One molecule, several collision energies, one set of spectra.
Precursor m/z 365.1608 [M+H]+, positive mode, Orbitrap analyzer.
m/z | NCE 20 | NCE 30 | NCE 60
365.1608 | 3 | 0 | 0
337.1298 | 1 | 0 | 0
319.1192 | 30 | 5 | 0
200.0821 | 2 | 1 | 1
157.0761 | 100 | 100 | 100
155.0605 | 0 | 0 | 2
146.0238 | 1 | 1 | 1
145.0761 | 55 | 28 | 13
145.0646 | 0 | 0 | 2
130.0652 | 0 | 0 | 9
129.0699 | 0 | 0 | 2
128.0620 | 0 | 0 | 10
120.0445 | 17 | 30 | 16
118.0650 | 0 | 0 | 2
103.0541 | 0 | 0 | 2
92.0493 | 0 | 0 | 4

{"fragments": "319.1192 C18H15N4O2+, 157.0761 C10H9N2+, 145.0761 C9H9N2+, 120.0445 C7H6NO+", "formula": "C20H20N4O3", "smiles": "c1cc(NC(=O)NCc2ccc(-n3cccn3)cc2)ccc1C(=O)OCC"}
